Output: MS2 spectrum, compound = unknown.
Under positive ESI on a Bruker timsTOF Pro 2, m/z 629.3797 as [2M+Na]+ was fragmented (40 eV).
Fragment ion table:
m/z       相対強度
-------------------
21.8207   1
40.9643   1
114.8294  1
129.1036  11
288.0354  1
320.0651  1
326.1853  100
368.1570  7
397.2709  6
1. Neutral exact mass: 303.1947
2. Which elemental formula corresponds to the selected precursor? C34H50N6NaO4+
3. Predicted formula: C17H25N3O2
4. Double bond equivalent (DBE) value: 7
5. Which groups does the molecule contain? alcohol, methoxy, tertiary amine, benzene ring, piperidine, imidazole
6. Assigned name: (2S)-1-methoxy-3-[4-(2-methyl-1H-1,3-benzodiazol-1-yl)piperidin-1-yl]propan-2-ol
7. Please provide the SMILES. c1ccc2nc(C)n(C3CCN(CC(O)COC)CC3)c2c1
